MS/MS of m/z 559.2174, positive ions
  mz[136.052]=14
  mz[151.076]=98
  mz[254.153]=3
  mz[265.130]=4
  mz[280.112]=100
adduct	[2M+H]+
formula	C13H17N3O2S
smiles	CCc1nnc(NCc2cccc(OC)c2OC)s1
name	N-[(2,3-dimethoxyphenyl)methyl]-5-ethyl-1,3,4-thiadiazol-2-amine
instrument	Bruker timsTOF Pro 2
collision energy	40 eV
ccs	230.1
